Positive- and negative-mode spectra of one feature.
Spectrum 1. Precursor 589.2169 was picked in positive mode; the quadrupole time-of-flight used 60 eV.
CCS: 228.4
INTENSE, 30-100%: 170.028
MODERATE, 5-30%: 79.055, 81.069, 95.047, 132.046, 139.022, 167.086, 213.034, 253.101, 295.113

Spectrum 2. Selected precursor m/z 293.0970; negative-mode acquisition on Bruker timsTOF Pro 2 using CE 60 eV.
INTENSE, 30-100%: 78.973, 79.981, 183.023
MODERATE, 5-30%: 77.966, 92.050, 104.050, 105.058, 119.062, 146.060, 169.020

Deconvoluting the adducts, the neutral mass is 294.1048 from 589.2169 as [2M+H]+; 294.1043 from 293.0970 as [M-H]-.
Q: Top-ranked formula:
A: C14H18N2O3S
Q: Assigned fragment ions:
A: from the [M-H]- precursor, 183.023 C7H7N2O2S-, 104.050 C7H6N-, 92.050 C6H6N-, 79.981 H2NO2S-, 78.973 HNO2S-
Q: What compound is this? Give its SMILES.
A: NS(=O)(=O)c1cccc(CNC(=O)CC2C=CCC2)c1
